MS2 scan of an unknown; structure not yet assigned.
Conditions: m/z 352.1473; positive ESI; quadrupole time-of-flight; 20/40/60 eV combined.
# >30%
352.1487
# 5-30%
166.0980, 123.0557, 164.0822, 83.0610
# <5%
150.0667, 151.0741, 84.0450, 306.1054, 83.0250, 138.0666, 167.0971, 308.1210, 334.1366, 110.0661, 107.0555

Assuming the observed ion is [M+H]+, M is 352.1473 - 1.0073 = 351.1400 Da.
Elemental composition C17H19F2N3O3 (+1.6 ppm, RDBE 9), picked from 66 formulas within 10 ppm.
Main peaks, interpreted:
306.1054 C15H14F2N3O2+, loss of C2H6O
166.0980 C8H12N3O+, loss of C9H8F2O2
164.0822 C8H10N3O+, loss of C9H10F2O2
150.0667 C7H8N3O+, loss of C10H12F2O2
123.0557 C6H7N2O+, loss of C11H13F2NO2
84.0450 C4H6NO+, loss of C13H14F2N2O2
83.0610 C4H7N2+, loss of C13H13F2NO3
We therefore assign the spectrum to c1(C2CN(c3nc(C)cc(OC)n3)CCO2)ccc(OC(F)F)cc1, a compound of formula C17H19F2N3O3.
